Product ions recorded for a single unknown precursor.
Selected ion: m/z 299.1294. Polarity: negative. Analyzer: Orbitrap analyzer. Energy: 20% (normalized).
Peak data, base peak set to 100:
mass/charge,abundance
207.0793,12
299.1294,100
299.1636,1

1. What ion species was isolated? [M-H]-
2. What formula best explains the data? C19H16N4
3. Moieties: aniline nitrogen; benzene ring; pyridine; imidazole
4. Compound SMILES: c1cncc(CNc2cccc(-c3nc4ccccc4[nH]3)c2)c1
